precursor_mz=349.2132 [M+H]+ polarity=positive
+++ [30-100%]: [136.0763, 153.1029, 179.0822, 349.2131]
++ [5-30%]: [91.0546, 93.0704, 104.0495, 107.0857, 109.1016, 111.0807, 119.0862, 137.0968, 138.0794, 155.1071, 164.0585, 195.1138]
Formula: C19H28N2O4
Precursor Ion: C19H29N2O4+
Fragments: 179.0822 C9H11N2O2+, 153.1029 C8H13N2O+, 138.0794 C7H10N2O+, 137.0968 C9H13O+, 136.0763 C8H10NO+
Name: 2-{2,9-dioxaspiro[5.5]undecan-3-yl}-N-(2-ethyl-6-methoxypyridin-3-yl)acetamide
Smiles: CCc1nc(OC)ccc1NC(=O)CC1CCC2(CCOCC2)CO1
Instrument: Bruker timsTOF Pro 2
Collision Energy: 40 eV
Ccs: 188.6
